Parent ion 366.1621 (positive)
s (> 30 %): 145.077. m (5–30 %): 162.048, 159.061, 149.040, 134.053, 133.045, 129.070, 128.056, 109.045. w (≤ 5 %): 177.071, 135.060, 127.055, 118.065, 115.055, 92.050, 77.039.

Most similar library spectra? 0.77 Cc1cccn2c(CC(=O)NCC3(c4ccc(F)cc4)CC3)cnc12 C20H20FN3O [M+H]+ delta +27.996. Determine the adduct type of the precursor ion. [M+H]+. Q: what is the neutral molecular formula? C21H20FN3O2. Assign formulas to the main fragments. 159.061 C11H8F+, 149.040 C9H6FO+, 145.077 C9H9N2+, 134.053 C9H7F+, 133.045 C9H6F+, 129.070 C10H9+, 109.045 C7H6F+, 77.039 C6H5+. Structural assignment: O=C(NCc1nc2ccccc2n1C)C1CC12CCOc1ccc(F)cc12. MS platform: Bruker timsTOF Pro 2. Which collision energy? 60 eV. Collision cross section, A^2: 191.8.
